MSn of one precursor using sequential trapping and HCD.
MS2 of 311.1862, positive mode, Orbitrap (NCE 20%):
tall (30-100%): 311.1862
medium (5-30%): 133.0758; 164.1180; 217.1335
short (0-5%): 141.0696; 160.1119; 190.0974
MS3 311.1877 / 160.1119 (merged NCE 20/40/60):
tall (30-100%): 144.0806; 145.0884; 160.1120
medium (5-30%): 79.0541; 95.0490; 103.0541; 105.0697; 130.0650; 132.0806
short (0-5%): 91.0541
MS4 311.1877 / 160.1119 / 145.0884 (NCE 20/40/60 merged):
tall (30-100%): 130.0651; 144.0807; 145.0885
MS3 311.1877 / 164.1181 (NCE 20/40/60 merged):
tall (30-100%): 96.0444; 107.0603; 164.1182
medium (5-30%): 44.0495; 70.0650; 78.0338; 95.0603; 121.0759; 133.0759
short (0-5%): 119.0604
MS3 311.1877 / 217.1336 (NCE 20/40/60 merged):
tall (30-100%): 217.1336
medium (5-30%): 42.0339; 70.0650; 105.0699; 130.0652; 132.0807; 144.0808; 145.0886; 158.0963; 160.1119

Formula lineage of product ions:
C18H23N4O+, minus C9H9NO gives C9H14N3+
C18H23N4O+, minus C5H6N2 gives C13H17N2O+
- Which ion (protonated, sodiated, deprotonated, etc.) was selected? [M+H]+
- Elemental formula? C18H22N4O
- SMILES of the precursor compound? C1C(N(C)C(=O)Nc2ccc(C)c(C)c2)CN1c1ccccn1
